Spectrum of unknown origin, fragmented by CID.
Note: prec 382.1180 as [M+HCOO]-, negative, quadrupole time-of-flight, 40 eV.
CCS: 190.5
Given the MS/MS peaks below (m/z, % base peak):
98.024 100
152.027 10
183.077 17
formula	C16H20ClN3O3
smiles	CC(=O)NCCNC(=O)CCC(=O)N1CCc2c(Cl)cccc21
